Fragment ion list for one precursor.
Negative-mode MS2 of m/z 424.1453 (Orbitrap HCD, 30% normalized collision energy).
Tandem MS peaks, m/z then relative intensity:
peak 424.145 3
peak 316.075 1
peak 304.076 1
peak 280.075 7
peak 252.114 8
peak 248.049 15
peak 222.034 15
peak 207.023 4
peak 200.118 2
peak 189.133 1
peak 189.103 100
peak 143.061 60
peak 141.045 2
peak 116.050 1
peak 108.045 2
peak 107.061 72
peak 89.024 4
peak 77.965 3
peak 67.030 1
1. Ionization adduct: [M-H]-
2. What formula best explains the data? C21H23N5O3S
3. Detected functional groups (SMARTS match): amide; sulfonamide; benzene ring; pyridine; piperidine; pyrazole
4. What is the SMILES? Cc1ccc(NC(=O)C2CCCN(S(=O)(=O)c3cnn(-c4ccccc4)c3)C2)nc1
